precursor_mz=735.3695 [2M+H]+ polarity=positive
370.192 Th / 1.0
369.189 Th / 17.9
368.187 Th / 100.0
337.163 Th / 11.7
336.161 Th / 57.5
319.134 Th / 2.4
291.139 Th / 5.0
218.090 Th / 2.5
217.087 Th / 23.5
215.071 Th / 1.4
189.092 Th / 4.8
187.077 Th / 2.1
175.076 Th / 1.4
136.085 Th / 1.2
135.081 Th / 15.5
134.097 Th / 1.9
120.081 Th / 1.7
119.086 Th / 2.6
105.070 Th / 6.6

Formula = C22H25NO4
Fragments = 368.187 C22H26NO4+; 336.161 C21H22NO3+; 217.087 C13H13O3+; 135.081 C9H11O+; 105.070 C8H9+
Groups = amide; methoxy; benzene ring
Smiles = COCc1ccc(CNC(=O)C2CC23CCOc2ccc(OC)cc23)cc1
Instrument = Bruker timsTOF Pro 2
Collision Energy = stepped 20/40/60 eV
Ccs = 269.4
